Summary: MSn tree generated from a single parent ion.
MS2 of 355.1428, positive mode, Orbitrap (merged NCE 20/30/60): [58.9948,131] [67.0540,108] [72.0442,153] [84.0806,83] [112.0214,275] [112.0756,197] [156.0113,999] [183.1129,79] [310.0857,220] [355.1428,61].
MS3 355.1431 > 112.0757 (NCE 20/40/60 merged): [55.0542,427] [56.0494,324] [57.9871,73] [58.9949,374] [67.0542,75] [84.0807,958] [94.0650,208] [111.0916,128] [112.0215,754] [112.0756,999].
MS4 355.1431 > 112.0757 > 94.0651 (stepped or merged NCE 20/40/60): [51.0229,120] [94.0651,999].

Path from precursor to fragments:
C15H23N4O4S+ -(C9H13N3O3S)-> C6H10NO+ -(H2O)-> C6H8N+
Determine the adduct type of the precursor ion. [M+H]+
Chemical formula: C15H22N4O4S
What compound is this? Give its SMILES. s1c(C(=O)O)cnc1C(C)NC(=O)C1CCN(C(=O)N(C)C)CC1
